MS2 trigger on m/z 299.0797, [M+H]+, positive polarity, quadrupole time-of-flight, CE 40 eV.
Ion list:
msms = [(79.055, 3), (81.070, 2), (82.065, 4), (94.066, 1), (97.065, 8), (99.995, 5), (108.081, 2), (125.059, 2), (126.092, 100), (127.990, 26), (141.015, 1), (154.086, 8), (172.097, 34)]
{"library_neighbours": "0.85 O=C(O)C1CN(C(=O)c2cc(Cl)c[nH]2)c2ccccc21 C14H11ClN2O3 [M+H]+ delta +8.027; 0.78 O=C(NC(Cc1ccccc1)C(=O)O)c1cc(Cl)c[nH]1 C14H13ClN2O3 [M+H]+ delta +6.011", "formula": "C13H15ClN2O4", "fragments": "172.097 C8H14NO3+, 154.086 C8H12NO2+, 127.990 C5H3ClNO+, 126.092 C7H12NO+, 97.065 C6H9O+", "groups": "carboxylic acid; amide; pyrrolidine; aryl chloride", "smiles": "O=C(c1cc(Cl)c[nH]1)N1CC2COCCC2(C(=O)O)C1"}
